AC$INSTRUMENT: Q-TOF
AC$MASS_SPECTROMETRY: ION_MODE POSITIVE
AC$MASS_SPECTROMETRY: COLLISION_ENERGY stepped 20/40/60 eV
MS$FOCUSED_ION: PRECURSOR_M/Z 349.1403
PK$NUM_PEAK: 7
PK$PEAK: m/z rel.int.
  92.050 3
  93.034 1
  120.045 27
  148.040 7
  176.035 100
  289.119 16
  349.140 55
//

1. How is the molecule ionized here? [M+H]+
2. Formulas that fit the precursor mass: C12H23F3N2O4S (-0.1 ppm), C17H20N2O6 (+2.5 ppm), C13H22FN4O4P (-9.3 ppm); 83 CHNOPSFCl formulas within 10 ppm
3. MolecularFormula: C17H20N2O6
4. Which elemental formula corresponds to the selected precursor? C17H21N2O6+
5. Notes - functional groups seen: ester, amide, alcohol, methoxy, benzene ring, piperidine
6. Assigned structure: COC(=O)C(O)C1CCN(C(=O)c2cccc3c2oc(=O)n3C)CC1
